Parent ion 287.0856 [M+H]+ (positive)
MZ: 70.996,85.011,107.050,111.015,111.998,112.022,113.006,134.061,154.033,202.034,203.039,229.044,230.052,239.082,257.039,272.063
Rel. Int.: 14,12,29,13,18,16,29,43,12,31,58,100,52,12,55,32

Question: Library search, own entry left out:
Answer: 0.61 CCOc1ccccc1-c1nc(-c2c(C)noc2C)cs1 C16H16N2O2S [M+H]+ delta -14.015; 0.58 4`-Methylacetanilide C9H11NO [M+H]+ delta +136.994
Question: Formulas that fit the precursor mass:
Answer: C8H14N8S2 (+0.1 ppm), C12H15FN2O3S (-1.5 ppm), C15H14N2O2S (+2.5 ppm), C9H14ClF3N4O (-8.7 ppm), C12H18N2O2S2 (-9.3 ppm); 41 CHNOPSFCl formulas within 10 ppm
Question: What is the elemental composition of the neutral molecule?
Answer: C15H14N2O2S
Question: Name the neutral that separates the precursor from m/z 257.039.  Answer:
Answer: C2H6
Question: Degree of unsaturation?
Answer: 10
Question: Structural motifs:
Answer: methoxy, benzene ring, thiazole
Question: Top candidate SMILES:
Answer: COc1ccccc1-c1nc(-c2c(C)noc2C)cs1
Question: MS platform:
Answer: Bruker timsTOF Pro 2
Question: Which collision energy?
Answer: 40 eV
Question: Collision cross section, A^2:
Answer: 162.2
